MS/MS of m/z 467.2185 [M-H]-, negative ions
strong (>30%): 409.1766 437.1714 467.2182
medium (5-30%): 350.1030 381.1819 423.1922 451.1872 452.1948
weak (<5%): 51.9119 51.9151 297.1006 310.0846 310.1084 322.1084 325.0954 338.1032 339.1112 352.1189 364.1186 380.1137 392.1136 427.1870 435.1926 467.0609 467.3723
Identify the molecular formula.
C27H28N6O2
Main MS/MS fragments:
452.1948 C26H24N6O2-; 451.1872 C26H23N6O2-; 437.1714 C25H21N6O2-; 409.1766 C24H21N6O-; 381.1819 C23H21N6-
Ring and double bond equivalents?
17
Structural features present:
methoxy; tertiary amine; aniline nitrogen; benzene ring; piperazine; imidazole
Resolved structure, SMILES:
COc1ccc(-c2nc3ccc(-c4nc5ccc(N6CCN(C)CC6)cc5[nH]4)cc3[nH]2)cc1OC
MS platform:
Orbitrap ID-X, MSn scans merged into one pseudo-MS2
CE:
NCE 20/40/45/60 merged
